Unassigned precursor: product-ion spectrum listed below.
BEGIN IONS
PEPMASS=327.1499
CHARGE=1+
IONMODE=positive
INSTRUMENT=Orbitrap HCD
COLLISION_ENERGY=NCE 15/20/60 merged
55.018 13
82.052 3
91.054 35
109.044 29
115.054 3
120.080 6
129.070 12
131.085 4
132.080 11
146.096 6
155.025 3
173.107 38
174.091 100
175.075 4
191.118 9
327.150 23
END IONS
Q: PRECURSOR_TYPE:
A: [M+H]+
Q: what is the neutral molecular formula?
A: C19H19FN2O2
Q: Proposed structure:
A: O=C(Cc1cccc(F)c1)NC1CCC(=O)NC1c1ccccc1
